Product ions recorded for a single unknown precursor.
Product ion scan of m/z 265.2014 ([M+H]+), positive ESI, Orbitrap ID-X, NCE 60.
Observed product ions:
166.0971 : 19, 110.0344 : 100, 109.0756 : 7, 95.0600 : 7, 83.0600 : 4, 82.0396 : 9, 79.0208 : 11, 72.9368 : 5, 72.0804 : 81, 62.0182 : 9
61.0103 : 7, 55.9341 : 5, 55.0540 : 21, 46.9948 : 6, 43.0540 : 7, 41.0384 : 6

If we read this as [M+H]+, the neutral should be 265.2014 - 1.0073 = 264.1941 Da.
Q: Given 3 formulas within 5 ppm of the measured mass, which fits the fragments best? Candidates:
C13H28O5 +1.7 ppm, 2%
C7H21FN10 +2.5 ppm, 39%
C14H24N4O -3.4 ppm, 86%
The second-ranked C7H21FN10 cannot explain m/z 110.0344, whereas C14H24N4O assigns it as C4H4N3O+.
Top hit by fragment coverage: C14H24N4O [-3.4 ppm, RDBE 5]
Which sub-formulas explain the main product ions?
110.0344 C4H4N3O+, loss of C10H21N
109.0756 C6H9N2+, loss of C8H16N2O
82.0396 C3H4N3+, loss of C11H21NO
72.0804 C4H10N+, loss of C10H15N3O
55.0540 C4H7+, loss of C10H18N4O
The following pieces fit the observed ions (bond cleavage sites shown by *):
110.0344 *C(=O)Nc1ccnn1*
109.0756 *CC(C)n1nccc1*
82.0396 *Nc1ccnn1*
72.0804 *N1CC(C)C1
We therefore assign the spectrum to CC(C)CC(C)n1nccc1NC(=O)N1CC(C)C1, a compound of formula C14H24N4O.
